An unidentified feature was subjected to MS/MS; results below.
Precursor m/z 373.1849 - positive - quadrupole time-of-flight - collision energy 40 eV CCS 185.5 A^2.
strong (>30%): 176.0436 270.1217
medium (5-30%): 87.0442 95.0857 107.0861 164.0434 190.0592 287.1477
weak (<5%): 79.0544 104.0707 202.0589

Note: [M+H]+ assumed; M = 373.1849 - 1.0073 = 372.1776 Da.
Of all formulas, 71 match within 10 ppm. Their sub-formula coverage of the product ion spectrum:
C17H23F3N4O2 +0.8 ppm, 100%
C15H20N10O2 +1.5 ppm, 100%
C15H28N6OS2 +2.7 ppm, 100%
C17H23F3N4O2 and C15H20N10O2 tie on the fragments. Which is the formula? C17H23F3N4O2 (+0.8 ppm, RDBE 7).
Main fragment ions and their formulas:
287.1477 C13H18F3N4+, loss of C4H6O2
270.1217 C13H15F3N3+, loss of C4H9NO2
202.0589 C8H7F3N3+, loss of C9H17NO2
190.0592 C7H7F3N3+, loss of C10H17NO2
176.0436 C6H5F3N3+, loss of C11H19NO2
164.0434 C5H5F3N3+, loss of C12H19NO2
107.0861 C8H11+, loss of C9H13F3N4O2
95.0857 C7H11+, loss of C10H13F3N4O2
87.0442 C4H7O2+, loss of C13H17F3N4
Candidate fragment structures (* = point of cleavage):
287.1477 *NC1CCC2CN(c3nccc(C(F)(F)F)n3)CC2C1
270.1217 *C1CCC2CN(c3nccc(C(F)(F)F)n3)CC2C1
190.0592 *CN(C*)c1nccc(C(F)(F)F)n1
164.0434 *N(*)c1nccc(C(F)(F)F)n1
Identified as 3-methoxy-N-{2-[4-(trifluoromethyl)pyrimidin-2-yl]-octahydro-1H-isoindol-5-yl}propanamide (C17H23F3N4O2); SMILES: COCCC(=O)NC1CCC2CN(c3nccc(C(F)(F)F)n3)CC2C1
